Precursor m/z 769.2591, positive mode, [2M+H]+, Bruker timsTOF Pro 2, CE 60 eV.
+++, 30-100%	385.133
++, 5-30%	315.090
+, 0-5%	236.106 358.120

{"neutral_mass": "384.1256", "formula": "C19H20N4O3S", "precursor_ion": "C38H41N8O6S2+", "fragments": "385.133 C19H21N4O3S+", "rdbe": "12", "groups": "amide; sulfone; aniline nitrogen; benzene ring; pyrimidine", "smiles": "CC(C)C(=O)Nc1ccc(Nc2ncnc3ccc(S(C)(=O)=O)cc23)cc1"}
